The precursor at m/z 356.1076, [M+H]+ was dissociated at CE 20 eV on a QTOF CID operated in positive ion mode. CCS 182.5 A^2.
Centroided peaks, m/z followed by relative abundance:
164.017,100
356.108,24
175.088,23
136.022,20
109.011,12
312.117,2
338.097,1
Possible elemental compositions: C18H17N3O3S (+3.6 ppm), C16H19FNO5P (+5.2 ppm), C19H10FN7 (+6.1 ppm); 91 CHNOPSFCl formulas within 10 ppm. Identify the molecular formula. C18H17N3O3S. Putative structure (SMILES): O=C(OCc1coc(-c2cccs2)n1)c1cccnc1N1CCCC1.
